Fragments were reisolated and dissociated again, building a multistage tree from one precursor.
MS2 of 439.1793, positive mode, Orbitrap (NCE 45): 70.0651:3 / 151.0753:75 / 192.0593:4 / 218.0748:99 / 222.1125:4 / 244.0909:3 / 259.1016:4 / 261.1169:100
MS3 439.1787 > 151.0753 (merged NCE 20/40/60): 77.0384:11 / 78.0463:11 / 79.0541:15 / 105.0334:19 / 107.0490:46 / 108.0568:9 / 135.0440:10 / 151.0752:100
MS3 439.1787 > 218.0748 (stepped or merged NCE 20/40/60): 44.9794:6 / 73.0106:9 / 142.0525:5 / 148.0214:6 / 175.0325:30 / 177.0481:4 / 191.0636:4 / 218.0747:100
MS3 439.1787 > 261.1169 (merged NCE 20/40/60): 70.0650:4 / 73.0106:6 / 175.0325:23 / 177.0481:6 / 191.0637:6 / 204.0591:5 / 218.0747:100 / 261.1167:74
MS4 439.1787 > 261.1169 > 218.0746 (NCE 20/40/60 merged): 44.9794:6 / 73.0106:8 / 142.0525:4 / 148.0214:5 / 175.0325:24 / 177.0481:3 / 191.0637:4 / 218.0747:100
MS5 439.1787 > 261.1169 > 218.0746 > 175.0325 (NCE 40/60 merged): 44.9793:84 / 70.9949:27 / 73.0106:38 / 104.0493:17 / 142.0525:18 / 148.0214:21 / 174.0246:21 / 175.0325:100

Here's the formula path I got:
C23H27N4O3S+ -(C14H16N4OS)-> C9H11O2+
C23H27N4O3S+ -(C12H15NO3)-> C11H12N3S+
C23H27N4O3S+ -(C10H10O3)-> C13H17N4S+ -(C2H5N)-> C11H12N3S+ -(C2H5N)-> C9H7N2S+
1. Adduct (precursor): [M+H]+
2. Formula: C23H26N4O3S
3. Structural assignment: N1(c2ccc(-c3nc(C)cs3)cn2)CCN(C(=O)Cc2ccc(OC)c(OC)c2)CC1
4. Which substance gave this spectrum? 2-(3,4-DIMETHOXYPHENYL)-1-{4-[5-(4-METHYL-1,3-THIAZOL-2-YL)PYRIDIN-2-YL]PIPERAZIN-1-YL}ETHAN-1-ONE
